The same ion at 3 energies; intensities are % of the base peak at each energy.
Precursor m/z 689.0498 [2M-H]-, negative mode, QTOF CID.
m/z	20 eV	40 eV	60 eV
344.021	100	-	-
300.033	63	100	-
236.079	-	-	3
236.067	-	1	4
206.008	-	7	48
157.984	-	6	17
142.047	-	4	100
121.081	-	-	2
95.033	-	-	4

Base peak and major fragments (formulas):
157.984 C6H3FO2S-, 142.047 C7H6F2N-
Top-ranked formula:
C14H10F3NO4S
Report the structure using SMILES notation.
N(C)(c1ccc(F)c(F)c1)S(=O)(=O)c1ccc(F)c(C(=O)O)c1
